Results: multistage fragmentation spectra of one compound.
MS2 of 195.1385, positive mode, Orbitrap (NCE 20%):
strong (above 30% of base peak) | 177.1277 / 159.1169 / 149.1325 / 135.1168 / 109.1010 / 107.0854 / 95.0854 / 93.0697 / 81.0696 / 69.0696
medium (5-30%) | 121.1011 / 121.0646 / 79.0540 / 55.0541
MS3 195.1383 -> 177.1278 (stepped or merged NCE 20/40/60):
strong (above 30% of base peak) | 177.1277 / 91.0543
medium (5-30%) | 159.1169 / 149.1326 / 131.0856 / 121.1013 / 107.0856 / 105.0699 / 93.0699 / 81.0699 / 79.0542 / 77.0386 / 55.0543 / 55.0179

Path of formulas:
C12H19O2+ -(H2O)-> C12H17O+
- Ion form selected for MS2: [M+H-H2O]+
- What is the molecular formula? C12H20O3
- Class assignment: Organoheterocyclic compounds > Dihydrofurans > Furanones
- Annotated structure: CC(C)(O)CCCCCC1C=CC(=O)O1
- Compound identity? 5-(6-Methyl-6-hydroxyheptyl)furan-2(5H)-one
- Which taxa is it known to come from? Streptomyces koyangensis, Streptomyces albidoflavus
